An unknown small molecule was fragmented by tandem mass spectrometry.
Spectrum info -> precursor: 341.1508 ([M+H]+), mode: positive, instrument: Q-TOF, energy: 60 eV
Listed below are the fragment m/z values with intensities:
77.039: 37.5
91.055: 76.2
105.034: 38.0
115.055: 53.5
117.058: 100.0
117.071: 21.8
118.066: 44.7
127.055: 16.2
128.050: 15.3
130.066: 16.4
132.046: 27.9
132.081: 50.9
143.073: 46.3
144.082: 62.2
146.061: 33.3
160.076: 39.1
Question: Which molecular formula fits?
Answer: C19H20N2O4
Question: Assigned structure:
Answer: O=C(O)c1ccc(CNC(=O)c2ccccc2N2CCOCC2)cc1
